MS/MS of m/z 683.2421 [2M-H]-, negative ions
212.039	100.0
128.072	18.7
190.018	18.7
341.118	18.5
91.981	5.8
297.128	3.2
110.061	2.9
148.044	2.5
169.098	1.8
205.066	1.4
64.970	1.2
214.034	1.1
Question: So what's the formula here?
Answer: C15H22N2O5S
Question: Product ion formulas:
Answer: 297.128 C14H21N2O3S-; 212.039 C9H10NO3S-; 190.018 C6H8NO4S-; 128.072 C6H10NO2-; 91.981 CH2NO2S-
Question: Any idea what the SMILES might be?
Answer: O=C(O)C1CCCN(S(=O)(=O)NCC(O)Cc2ccccc2)C1
Question: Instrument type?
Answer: Bruker timsTOF Pro 2
Question: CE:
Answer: 60 eV
Question: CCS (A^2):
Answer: 245.4
